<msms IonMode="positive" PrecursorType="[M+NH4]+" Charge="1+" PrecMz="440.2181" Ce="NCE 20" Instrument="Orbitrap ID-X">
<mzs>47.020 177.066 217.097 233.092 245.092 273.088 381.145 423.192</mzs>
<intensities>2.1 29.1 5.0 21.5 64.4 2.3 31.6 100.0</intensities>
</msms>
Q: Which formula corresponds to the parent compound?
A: C24H26N2O5
Q: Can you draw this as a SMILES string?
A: COc1ccc(NC(=O)c2ccco2)cc1NC(=O)COc1cc(C)ccc1C(C)C
